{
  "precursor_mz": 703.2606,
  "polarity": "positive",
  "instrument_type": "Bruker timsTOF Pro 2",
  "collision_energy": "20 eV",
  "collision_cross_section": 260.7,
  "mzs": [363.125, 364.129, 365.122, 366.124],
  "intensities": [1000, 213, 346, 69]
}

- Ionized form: [2M+Na]+
- Determine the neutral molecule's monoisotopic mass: 340.1354
- Neutral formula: C17H22ClFN2O2
